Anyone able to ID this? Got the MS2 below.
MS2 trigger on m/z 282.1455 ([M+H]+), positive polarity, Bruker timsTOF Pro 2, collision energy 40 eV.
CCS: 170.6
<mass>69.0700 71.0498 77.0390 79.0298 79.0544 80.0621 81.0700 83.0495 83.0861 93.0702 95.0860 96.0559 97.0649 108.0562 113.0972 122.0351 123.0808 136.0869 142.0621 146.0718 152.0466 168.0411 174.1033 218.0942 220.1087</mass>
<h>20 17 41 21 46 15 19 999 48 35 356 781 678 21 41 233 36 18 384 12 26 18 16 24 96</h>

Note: [M+H]+ assumed; M = 282.1455 - 1.0073 = 281.1382 Da.
Within 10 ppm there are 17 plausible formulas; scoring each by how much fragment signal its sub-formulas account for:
C13H19N3O4 +2.4 ppm, 99%
C11H21F2N3OS +3.1 ppm, 92%
C11H24NO5P -3.5 ppm, 96%
C11H16FN7O -6.4 ppm, 90%
Best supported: C13H19N3O4, mass error +2.4 ppm, RDBE 6.
MS2 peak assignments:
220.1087 C11H14N3O2+, loss of C2H6O2
142.0621 C5H8N3O2+, loss of C8H12O2
122.0351 C5H4N3O+, loss of C8H16O3
97.0649 C6H9O+, loss of C7H11N3O3
96.0559 C4H6N3+, loss of C9H14O4
95.0860 C7H11+, loss of C6H9N3O4
83.0861 C6H11+, loss of C7H9N3O4
83.0495 C5H7O+, loss of C8H13N3O3
79.0544 C6H7+, loss of C7H13N3O4
Proposed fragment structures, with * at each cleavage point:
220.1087 *n1ccc(NC(=O)C(C)C2CCOCC2)n1
142.0621 *Nc1ccn(CC(=O)O)n1
97.0649 *C(*)C1CCOCC1
96.0559 *Cn1ccc(N*)n1
Compound: 2-{3-[2-(oxan-4-yl)propanamido]-1H-pyrazol-1-yl}acetic acid. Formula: C13H19N3O4. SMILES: n1(CC(=O)O)ccc(NC(=O)C(C)C2CCOCC2)n1.
